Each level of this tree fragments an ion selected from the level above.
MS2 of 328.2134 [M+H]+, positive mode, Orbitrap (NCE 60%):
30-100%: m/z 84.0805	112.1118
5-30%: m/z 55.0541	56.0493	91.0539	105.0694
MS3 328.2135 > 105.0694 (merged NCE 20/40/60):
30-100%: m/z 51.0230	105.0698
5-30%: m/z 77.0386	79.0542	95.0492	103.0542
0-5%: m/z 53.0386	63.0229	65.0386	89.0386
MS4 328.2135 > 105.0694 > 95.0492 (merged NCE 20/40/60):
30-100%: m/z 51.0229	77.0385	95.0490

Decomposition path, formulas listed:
C18H26N5O+ -(C10H17N5O)-> C8H9+
Candidate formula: C18H25N5O. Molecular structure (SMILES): CCN1CCCC(NC(=O)c2cn(CCc3ccccc3)nn2)C1.
